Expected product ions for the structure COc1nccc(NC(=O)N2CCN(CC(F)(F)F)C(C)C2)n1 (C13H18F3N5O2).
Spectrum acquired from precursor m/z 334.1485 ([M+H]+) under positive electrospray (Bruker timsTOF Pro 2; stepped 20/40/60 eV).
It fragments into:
"m/z","intensità","assegnazione"
"81.0450","3","C4H5N2+"
"108.0566","19",""
"109.0404","8",""
"109.0765","4","C6H9N2+"
"126.0533","5","C4H7F3N+"
"140.0694","2",""
"141.0153","4",""
"152.0463","100","C6H6N3O2+"
"153.0643","2","C5H8F3N2+"
"167.0799","3","C6H10F3N2+"
"179.1189","13",""
"183.1114","43","C7H14F3N2+"
"209.0902","3","C8H12F3N2O+"
"334.1502","3","C13H19F3N5O2+"
CCS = 177.1
